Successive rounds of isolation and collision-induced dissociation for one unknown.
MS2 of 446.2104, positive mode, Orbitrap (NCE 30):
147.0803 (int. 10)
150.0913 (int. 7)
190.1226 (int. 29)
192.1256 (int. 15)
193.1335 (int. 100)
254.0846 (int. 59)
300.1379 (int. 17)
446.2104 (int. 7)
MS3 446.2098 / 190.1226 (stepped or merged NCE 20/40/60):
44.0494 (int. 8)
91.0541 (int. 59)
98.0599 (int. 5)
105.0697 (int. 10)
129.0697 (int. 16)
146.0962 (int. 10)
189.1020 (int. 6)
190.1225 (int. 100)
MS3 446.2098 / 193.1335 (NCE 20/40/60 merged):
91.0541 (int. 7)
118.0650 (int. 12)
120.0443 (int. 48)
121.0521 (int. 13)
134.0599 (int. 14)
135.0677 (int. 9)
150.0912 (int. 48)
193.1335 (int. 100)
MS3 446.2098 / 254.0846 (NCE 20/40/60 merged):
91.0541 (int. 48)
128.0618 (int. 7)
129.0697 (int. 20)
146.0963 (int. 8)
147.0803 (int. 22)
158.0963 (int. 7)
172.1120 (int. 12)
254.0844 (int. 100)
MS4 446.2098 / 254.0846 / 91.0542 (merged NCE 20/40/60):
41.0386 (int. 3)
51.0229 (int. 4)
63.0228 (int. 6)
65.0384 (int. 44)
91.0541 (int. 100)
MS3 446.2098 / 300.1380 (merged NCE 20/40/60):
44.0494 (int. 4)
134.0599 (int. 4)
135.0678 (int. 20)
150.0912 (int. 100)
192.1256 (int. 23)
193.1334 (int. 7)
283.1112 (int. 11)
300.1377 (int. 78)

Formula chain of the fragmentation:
C23H32N3O4S+, minus C11H16N2O3S gives C12H16NO+
C23H32N3O4S+, minus C12H15NO3S gives C11H17N2O+
C23H32N3O4S+, minus C11H16N2O gives C12H16NO3S+, minus C5H9NO3S gives C7H7+
Which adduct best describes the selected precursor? [M+H]+. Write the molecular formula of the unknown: C23H31N3O4S. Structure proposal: COc1ccccc1N1CCN(S(=O)(=O)CCNC(=O)CCCc2ccccc2)CC1.
